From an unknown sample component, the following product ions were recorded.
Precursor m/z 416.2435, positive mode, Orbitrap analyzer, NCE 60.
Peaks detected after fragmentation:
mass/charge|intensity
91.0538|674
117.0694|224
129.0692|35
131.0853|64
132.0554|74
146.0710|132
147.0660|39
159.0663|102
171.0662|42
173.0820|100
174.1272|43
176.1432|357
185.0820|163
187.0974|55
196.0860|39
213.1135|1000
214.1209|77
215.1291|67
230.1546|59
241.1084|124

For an [M+H]+ ion, the uncharged species has mass 416.2435 - 1.0073 = 415.2362 Da.
Formula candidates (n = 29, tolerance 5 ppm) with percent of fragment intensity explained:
C24H33NO5 +0.8 ppm, 76%
C21H34FNO6 -1.9 ppm, 79%
C25H29N5O -2.4 ppm, 100%
C22H38FNOS2 -4.0 ppm, 78%
m/z 159.0663: C8H7N4+ (C25H29N5O); unassigned (C21H34FNO6).
On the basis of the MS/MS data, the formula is C25H29N5O (-2.4 ppm; 14 rings and double bonds).
Explaining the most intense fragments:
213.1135 C12H13N4+, loss of C13H17NO
185.0820 C10H9N4+, loss of C15H21NO
176.1432 C12H18N+, loss of C13H12N4O
117.0694 C9H9+, loss of C16H21N5O
91.0538 C7H7+, loss of C18H23N5O; benzyl/tropylium
Substructure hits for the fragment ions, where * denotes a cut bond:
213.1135 *C1CCCN(c2cnc3nccnc3c2)C1
176.1432 *N1CCC(Cc2ccccc2)CC1
91.0538 *Cc1ccccc1
The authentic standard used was 3-(4-BENZYLPIPERIDINE-1-CARBONYL)-1-{PYRIDO[2,3-B]PYRAZIN-7-YL}PIPERIDINE, C25H29N5O, SMILES c1c(N2CCCC(C(=O)N3CCC(Cc4ccccc4)CC3)C2)cnc2nccnc12.
